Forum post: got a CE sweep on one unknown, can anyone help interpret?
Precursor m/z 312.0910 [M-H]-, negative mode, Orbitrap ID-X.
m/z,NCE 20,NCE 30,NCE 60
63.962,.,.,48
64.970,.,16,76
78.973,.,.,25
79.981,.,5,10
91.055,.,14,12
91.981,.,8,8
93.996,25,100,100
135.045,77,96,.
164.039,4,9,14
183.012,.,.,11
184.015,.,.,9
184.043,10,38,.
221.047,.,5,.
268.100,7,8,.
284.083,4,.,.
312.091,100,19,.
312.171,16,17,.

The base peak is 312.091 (C14H18NO5S-) when the collision energy is low and 93.996 (CH4NO2S-) when it is high.
1. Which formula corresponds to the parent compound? C14H19NO5S
2. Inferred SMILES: OC(=O)c1ccc(CCNS(=O)(=O)CC2CCCO2)cc1
